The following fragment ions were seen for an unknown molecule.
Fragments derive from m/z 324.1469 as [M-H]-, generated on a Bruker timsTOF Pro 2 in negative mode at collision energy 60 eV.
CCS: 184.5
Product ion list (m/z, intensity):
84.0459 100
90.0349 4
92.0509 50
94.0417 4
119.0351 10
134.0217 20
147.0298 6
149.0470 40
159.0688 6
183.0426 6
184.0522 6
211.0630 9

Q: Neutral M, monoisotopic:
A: 325.1539
Q: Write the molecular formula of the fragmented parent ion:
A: C17H18N5O2-
Q: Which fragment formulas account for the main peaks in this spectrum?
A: 211.0630 C11H7N4O-, 149.0470 C6H5N4O-, 147.0298 C6H3N4O-, 119.0351 C5H3N4-, 94.0417 C4H4N3-, 92.0509 C6H6N-, 90.0349 C6H4N-, 84.0459 C4H6NO-
Q: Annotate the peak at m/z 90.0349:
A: C6H4N-
Q: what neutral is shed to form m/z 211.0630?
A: C6H11NO
Q: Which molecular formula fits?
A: C17H19N5O2
Q: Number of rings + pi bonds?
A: 11
Q: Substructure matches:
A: amide; aniline nitrogen; benzene ring; pyrimidine
Q: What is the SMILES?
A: CN(C)c1ncncc1NC(=O)c1cccc(NC(=O)C2CC2)c1
